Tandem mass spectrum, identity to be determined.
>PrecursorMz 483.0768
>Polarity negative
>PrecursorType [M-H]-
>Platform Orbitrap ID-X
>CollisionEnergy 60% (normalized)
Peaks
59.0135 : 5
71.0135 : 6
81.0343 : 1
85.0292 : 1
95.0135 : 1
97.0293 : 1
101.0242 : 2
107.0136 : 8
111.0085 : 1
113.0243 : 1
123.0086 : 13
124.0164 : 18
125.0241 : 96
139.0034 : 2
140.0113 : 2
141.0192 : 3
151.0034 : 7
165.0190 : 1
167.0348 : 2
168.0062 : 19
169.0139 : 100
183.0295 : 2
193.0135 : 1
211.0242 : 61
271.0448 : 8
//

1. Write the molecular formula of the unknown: C20H20O14
2. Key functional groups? ester, phenol, alcohol, glycoside, benzene ring
3. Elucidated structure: O=C(OCC1OC(OC(=O)c2cc(O)c(O)c(O)c2)C(O)C(O)C1O)c1cc(O)c(O)c(O)c1
4. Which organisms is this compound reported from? Phyllanthus emblica, Terminalia chebula, Vachellia tortilis and others
